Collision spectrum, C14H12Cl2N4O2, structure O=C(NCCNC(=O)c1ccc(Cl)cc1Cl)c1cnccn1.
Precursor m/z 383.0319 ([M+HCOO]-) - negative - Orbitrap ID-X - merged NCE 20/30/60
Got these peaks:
41.9980 0.33 = CNO-
44.9976 0.14
111.0557 0.44
148.0092 0.57
159.0415 0.13
161.0172 0.13
162.0249 0.15
191.0567 0.26 = C8H7N4O2-
337.0262 1.00 = C14H11Cl2N4O2-
344.9704 0.19
